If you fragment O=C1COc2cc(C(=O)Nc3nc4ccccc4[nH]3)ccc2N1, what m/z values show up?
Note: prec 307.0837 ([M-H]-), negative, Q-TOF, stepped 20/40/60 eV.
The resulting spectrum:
106.0295; 2.0
132.0565; 10.3
148.0401; 3.4
158.0357; 85.7
265.0719; 4.5
307.0835; 100.0
CCS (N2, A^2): 184.1
